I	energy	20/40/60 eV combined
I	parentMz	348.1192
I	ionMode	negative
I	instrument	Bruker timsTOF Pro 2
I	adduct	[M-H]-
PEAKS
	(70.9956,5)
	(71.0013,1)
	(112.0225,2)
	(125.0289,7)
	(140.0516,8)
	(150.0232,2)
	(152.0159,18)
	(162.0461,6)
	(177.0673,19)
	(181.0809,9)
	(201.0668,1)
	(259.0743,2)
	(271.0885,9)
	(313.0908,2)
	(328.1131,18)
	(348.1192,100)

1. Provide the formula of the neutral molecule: C17H20FN3O2S
2. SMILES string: COc1cccc(F)c1NC(=O)N(C)C1CCCc2nc(C)sc21
